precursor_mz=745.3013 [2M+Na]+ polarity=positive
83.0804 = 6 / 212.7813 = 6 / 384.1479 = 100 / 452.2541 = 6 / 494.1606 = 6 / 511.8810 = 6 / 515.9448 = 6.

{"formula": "C17H23N5O2S", "precursor_ion": "C34H46N10NaO4S2+", "instrument": "Bruker timsTOF Pro 2", "collision_energy": "40 eV", "ccs": "280.5"}
